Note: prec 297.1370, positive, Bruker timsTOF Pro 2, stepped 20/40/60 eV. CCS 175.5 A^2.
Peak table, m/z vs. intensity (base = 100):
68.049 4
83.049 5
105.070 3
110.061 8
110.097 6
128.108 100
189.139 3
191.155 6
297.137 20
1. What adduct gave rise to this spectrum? [M+H]+
2. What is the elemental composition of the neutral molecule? C15H21ClN2O2
3. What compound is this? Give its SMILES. O=C(CCN1CCC(CO)CC1)Nc1ccc(Cl)cc1
4. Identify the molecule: N-(4-chlorophenyl)-3-[4-(hydroxymethyl)piperidin-1-yl]propanamide
